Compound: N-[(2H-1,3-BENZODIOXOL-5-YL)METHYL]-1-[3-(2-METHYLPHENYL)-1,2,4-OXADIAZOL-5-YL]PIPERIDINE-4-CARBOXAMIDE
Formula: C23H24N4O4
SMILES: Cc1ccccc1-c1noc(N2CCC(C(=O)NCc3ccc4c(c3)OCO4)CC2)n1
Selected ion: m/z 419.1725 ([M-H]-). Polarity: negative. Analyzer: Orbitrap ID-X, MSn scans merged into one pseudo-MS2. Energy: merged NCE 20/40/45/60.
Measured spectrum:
mz,intensity
41.0143,24
41.9983,33
57.0093,3
131.0614,20
174.0669,100
419.1722,31
